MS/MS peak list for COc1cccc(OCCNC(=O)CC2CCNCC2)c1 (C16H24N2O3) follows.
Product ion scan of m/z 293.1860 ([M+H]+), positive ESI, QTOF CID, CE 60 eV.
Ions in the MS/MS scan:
67.042,"6" C4H5N+ | 80.050,"16" C5H6N+ | 82.066,"100" C5H8N+ | 83.050,"8" C5H7O+ | 84.081,"3" C5H10N+ | 98.097,"5" C6H12N+ | 125.060,"6" C7H9O2+ | 126.092,"3" C7H12NO+
CCS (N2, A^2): 167.1
